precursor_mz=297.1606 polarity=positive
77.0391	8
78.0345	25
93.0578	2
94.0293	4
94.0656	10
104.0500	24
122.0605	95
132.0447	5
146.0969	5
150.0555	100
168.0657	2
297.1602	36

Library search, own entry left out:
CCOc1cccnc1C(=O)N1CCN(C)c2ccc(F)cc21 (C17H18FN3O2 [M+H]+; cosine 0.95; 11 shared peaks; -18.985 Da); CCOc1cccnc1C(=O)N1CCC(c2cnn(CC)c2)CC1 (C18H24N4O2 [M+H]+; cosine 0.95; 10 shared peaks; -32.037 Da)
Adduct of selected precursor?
[M+H]+
Formula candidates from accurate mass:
C12H26Cl2N4 (-0.4 ppm), C18H20N2O2 (+2.9 ppm), C13H21ClN6 (+5.7 ppm), C13H26FO4P (-6.6 ppm), C13H20F4N2O (+7.3 ppm); 23 CHNOPSFCl formulas within 10 ppm
Give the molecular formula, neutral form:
C18H20N2O2
What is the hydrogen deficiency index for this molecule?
10
Which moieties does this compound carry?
amide; benzene ring; pyridine
Compound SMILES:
O=C(c1ncccc1OCC)N1CCc2cc(C)c(C)cc21
Which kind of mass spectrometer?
Bruker timsTOF Pro 2
CE:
stepped 20/40/60 eV
CCS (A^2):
169.7
